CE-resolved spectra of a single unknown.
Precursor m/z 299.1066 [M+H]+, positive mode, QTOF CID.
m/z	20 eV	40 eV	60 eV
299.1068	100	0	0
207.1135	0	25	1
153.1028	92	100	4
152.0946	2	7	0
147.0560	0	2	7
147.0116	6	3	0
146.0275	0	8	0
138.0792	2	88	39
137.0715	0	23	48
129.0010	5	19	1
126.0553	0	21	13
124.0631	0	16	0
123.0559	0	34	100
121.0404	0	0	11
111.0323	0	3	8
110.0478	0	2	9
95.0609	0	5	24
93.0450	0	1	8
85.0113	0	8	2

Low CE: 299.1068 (C13H19N2O4S+) most intense. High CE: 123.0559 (C6H7N2O+) most intense.
Top-ranked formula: C13H18N2O4S
2D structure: CCN(C(=O)C1CCS(=O)(=O)C1)c1ccc(OC)nc1
